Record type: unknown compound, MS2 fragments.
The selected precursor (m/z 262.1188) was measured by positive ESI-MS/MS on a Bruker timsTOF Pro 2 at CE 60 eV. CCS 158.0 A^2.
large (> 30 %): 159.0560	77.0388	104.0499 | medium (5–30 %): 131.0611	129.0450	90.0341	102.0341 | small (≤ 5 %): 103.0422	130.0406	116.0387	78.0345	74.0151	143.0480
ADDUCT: [M+H]+
DIAGNOSTIC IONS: 77.0388 = phenyl
FORMULA: C13H15N3O3
RDBE: 8
GROUPS: carboxylic acid, amide, benzene ring, pyrazole
SMILES: CC(CC(=O)O)NC(=O)c1nn(C)c2ccccc12
NAME: 3-[(1-methyl-1H-indazol-3-yl)formamido]butanoic acid
